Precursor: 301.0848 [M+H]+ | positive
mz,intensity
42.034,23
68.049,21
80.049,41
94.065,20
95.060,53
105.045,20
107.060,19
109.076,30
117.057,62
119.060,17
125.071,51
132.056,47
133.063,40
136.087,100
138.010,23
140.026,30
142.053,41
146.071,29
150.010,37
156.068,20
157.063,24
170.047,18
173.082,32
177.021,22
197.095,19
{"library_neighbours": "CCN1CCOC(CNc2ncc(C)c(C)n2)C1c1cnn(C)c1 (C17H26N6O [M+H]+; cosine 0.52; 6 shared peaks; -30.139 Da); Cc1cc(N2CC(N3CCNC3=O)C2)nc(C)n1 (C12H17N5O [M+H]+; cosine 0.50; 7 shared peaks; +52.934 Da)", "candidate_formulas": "C15H13ClN4O (-0.9 ppm), C8H10ClFN10 (+4.3 ppm), C11H19F2O3PS (+4.9 ppm); 29 CHNOPSFCl formulas within 5 ppm", "formula": "C15H13ClN4O", "precursor_ion": "C15H14ClN4O+", "smiles": "Cc1cc(C)n(-c2nccnc2Oc2ccc(Cl)cc2)n1", "instrument": "Orbitrap ID-X", "collision_energy": "60% (normalized)"}
